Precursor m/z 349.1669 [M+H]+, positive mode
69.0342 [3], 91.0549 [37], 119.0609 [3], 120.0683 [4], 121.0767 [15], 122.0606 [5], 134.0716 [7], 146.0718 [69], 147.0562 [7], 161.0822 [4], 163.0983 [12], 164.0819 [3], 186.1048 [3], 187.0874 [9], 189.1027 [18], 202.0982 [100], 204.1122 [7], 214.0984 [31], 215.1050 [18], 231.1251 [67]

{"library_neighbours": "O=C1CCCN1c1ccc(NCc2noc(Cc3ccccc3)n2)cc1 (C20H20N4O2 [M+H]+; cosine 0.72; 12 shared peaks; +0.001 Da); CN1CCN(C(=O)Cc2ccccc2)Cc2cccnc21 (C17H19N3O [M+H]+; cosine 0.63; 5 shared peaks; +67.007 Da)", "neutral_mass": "348.1586", "formula": "C20H20N4O2", "smiles": "O=C(Nc1ccc(NCc2noc(Cc3ccccc3)n2)cc1)C1CC1", "instrument": "Bruker timsTOF Pro 2", "collision_energy": "40 eV", "ccs": "194.4"}
